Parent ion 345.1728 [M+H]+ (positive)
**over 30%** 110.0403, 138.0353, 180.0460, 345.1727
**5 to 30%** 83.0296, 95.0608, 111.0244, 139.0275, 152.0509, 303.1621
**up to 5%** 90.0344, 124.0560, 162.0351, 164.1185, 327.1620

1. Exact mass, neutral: 344.1649
2. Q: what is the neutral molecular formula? C18H21FN4O2
3. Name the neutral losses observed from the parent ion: C2H2O (ketene) to 303.1621
4. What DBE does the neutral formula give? 10
5. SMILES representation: CC(=O)Nc1ccc(F)c(C(=O)N2CCC(Cc3cnn(C)c3)C2)c1
6. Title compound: N-(4-fluoro-3-{3-[(1-methyl-1H-pyrazol-4-yl)methyl]pyrrolidine-1-carbonyl}phenyl)acetamide
7. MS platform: Bruker timsTOF Pro 2
8. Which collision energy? 20/40/60 eV combined
9. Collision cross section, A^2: 172.3
